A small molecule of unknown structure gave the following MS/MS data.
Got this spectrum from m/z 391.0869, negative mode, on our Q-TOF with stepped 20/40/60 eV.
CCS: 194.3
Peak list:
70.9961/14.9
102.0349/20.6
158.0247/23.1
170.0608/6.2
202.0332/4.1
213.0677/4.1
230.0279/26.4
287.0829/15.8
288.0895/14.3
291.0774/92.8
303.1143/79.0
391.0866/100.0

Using [M-H]-, the arithmetic 391.0869 + 1.0073 gives 392.0942 Da for M.
formula_candidates=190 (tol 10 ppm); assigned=C20H16N4O3S; error=-0.3 ppm; rdbe=15
Given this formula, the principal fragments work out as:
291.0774 C17H11N2O3-, loss of C3H4N2S
158.0247 C9H4NO2-, loss of C11H11N3OS
102.0349 C7H4N-, loss of C13H11N3O3S
Bond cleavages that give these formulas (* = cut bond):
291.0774 *C(=O)Nc1c(C(=O)Nc2ccc(C)cc2)oc2ccccc12
The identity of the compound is Cc1ccc(NC(=O)c2oc3ccccc3c2NC(=O)c2snnc2C)cc1, formula C20H16N4O3S.
